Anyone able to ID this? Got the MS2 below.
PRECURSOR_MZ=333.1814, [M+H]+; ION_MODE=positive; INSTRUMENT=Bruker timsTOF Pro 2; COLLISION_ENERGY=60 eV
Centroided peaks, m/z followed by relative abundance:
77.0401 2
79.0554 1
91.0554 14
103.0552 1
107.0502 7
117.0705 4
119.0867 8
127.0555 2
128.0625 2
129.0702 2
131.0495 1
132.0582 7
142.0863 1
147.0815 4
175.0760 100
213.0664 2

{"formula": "C18H24N2O4", "groups": "amide, phenol, benzene ring", "smiles": "NC(=O)C1(CNC(=O)c2cc3c(cc2O)CCCC3)CCOCC1", "name": "4-{[(3-hydroxy-5,6,7,8-tetrahydronaphthalen-2-yl)formamido]methyl}oxane-4-carboxamide"}
